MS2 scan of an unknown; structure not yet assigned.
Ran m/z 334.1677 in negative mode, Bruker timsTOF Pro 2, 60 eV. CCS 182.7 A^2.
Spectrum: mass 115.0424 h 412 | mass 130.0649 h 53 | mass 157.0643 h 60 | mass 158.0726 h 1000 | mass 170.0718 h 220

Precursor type [M-H]-; M(neutral) = 334.1677 + 1.0073 = 335.1750 Da.
Elemental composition C19H21N5O (+1.1 ppm, RDBE 12), picked from 29 formulas within 10 ppm.
Major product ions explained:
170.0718 C10H8N3-, loss of C9H12N2O
158.0726 C9H8N3-, loss of C10H12N2O
130.0649 C9H8N-, loss of C10H12N4O
115.0424 C8H5N-, loss of C11H15N4O
Cleaved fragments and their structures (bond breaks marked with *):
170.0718 *CCc1nc(-c2ccccc2)n[nH]1
158.0726 *Cc1nc(-c2ccccc2)n[nH]1
The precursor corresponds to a C19H21N5O species with structure CC(C)(C(=O)NCCc1nc(-c2ccccc2)n[nH]1)c1ccccn1.
